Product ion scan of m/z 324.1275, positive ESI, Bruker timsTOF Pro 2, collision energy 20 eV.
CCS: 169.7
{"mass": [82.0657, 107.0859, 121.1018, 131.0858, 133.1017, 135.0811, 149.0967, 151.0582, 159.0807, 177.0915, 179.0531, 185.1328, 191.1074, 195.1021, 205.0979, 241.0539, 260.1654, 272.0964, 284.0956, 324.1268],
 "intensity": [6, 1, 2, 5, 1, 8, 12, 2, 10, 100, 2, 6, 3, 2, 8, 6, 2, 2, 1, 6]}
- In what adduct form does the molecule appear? [M+H]+
- Possible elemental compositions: C16H21NO4S (+3.4 ppm), C16H22ClN3S (-6.4 ppm), C9H15F6N5O (+6.6 ppm), C12H23FN3O2PS (-9.4 ppm); 44 CHNOPSFCl formulas within 10 ppm
- Give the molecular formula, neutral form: C16H21NO4S
- Calculated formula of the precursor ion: C16H22NO4S+
- What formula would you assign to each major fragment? 177.0915 C11H13O2+; 159.0807 C11H11O+; 149.0967 C10H13O+; 135.0811 C9H11O+; 82.0657 C5H8N+
- Assigned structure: CC#CCN(C)S(=O)(=O)c1c(C)cc(C)c(CC(=O)O)c1C
